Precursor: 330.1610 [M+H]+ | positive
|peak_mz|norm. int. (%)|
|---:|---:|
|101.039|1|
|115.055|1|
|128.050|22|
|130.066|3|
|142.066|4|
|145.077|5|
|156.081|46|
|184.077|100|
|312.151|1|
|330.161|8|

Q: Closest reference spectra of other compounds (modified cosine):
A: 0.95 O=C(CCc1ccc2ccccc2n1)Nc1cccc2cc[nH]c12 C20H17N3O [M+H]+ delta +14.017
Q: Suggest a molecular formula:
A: C21H19N3O
Q: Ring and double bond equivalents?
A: 14
Q: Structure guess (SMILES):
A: c1(CCC(=O)Nc2c(C)[nH]c3ccccc23)ccc2ccccc2n1
Q: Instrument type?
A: Bruker timsTOF Pro 2
Q: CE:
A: stepped 20/40/60 eV
Q: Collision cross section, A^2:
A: 182.9
